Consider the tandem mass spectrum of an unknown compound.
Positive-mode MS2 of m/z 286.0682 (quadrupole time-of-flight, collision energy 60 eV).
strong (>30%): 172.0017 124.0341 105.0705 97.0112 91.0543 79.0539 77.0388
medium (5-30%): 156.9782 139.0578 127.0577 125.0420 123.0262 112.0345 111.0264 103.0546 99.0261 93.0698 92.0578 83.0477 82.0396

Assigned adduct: [M+H]+. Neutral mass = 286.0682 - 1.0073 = 285.0609 Da.
Got 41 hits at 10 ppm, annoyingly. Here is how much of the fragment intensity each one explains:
C9H9F2N7S +0.4 ppm, 87%
C11H15N3O2S2 +1.2 ppm, 100%
C6H10F3N7OS -3.6 ppm, 87%
C11H12FN3O3S +9.1 ppm, 88%
C11H15N3O2S2 explains m/z 156.9782 as C6H5OS2+, a fragment for which C11H12FN3O3S has no subformula.
Top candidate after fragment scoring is C11H15N3O2S2 at +1.2 ppm with RDBE 6.
Can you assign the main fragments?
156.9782 C6H5OS2+, loss of C5H11N3O
127.0577 C7H11S+, loss of C4H5N3O2S
125.0420 C7H9S+, loss of C4H7N3O2S
124.0341 C7H8S+, loss of C4H8N3O2S
82.0396 C3H4N3+, loss of C8H12O2S2
Fragment-to-structure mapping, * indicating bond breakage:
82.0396 *Nc1cn[nH]c1
Annotation: CC(C)(C)c1ccc(S(=O)(=O)Nc2cn[nH]c2)s1, C11H15N3O2S2
